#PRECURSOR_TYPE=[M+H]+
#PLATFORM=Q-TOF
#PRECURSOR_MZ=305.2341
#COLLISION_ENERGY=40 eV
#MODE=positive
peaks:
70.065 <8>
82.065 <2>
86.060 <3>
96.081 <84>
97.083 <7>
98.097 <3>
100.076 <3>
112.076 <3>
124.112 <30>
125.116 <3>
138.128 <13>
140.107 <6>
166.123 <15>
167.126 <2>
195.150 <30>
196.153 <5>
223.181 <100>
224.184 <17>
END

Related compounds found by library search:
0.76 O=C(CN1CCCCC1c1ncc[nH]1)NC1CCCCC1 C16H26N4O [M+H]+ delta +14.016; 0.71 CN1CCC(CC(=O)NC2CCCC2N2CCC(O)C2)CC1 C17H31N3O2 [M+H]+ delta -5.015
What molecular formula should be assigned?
C17H28N4O
Note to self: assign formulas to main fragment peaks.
223.181 C13H23N2O+; 195.150 C11H19N2O+; 166.123 C10H16NO+; 140.107 C8H14NO+; 138.128 C9H16N+; 124.112 C8H14N+; 96.081 C6H10N+; 70.065 C4H8N+
What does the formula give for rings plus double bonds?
6
Suggested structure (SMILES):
Cc1nccn1CCCN1CCCC(N2CCCCC2=O)C1
